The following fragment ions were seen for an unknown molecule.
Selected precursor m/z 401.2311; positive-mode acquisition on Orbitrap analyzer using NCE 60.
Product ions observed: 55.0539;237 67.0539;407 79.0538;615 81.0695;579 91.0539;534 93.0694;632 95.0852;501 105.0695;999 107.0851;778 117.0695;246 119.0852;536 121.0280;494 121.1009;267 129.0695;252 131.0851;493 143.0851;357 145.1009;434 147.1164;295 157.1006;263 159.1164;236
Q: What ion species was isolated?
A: [M+H]+
Q: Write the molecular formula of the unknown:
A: C24H32O5
Q: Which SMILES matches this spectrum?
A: CC12CCC(O)CC1CCC1C2CCC2(C)C(c3ccc(=O)oc3)C(O)C3OC132
Q: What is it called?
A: Desacetylcinobufagin
